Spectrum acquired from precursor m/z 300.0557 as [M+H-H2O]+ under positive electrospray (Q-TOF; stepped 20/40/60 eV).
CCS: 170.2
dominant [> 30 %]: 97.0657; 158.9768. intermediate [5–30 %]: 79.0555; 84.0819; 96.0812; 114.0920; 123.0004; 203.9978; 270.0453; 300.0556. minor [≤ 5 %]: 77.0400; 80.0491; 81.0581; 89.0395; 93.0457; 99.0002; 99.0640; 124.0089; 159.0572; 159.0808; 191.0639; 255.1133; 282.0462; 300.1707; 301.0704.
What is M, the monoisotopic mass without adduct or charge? 317.0585
Formula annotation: C14H17Cl2NO3
Assigned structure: O=C(Cc1cc(Cl)ccc1Cl)NCC1(O)CCOCC1
